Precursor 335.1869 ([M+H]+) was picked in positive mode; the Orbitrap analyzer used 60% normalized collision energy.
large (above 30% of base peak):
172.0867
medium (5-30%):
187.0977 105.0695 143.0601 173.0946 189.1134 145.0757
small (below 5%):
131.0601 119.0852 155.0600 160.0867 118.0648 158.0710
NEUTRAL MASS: 334.1794
PRECURSOR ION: C20H23N4O+
FORMULA: C20H22N4O
SMILES: Cc1ccccc1CCC(=O)NCc1ccc(-c2cnn(C)c2)nc1
